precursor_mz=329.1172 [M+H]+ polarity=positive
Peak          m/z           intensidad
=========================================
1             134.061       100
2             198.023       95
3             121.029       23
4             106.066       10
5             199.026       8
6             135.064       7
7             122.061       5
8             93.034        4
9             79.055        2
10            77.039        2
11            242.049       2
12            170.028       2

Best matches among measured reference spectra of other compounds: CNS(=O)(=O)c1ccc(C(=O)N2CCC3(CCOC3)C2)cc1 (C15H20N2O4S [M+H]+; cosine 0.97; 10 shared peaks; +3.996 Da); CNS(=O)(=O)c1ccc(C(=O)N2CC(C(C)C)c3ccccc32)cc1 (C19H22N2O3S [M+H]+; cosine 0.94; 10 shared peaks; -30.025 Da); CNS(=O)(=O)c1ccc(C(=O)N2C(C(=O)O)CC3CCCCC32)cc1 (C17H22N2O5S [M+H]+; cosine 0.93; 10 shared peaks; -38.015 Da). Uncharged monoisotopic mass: 328.1093. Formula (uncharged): C14H20N2O5S. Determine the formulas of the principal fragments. 198.023 C8H8NO3S+; 134.061 C8H8NO+; 122.061 C7H8NO+; 106.066 C7H8N+. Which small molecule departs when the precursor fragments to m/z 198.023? C6H13NO2. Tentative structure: O=S(=O)(NC)c1ccc(C(=O)N2CCOC(COC)C2)cc1. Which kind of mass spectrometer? Bruker timsTOF Pro 2. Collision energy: 40 eV. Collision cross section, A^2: 177.3.
